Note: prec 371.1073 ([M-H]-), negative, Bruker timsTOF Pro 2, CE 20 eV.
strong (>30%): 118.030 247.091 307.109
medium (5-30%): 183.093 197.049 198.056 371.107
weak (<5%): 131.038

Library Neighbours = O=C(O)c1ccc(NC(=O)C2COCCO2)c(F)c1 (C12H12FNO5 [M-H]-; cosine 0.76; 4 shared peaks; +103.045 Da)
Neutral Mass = 372.1144
Formula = C19H20N2O4S
Smiles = CS(=O)C1(CNC(=O)c2ccc(COc3ccccc3C#N)o2)CCC1
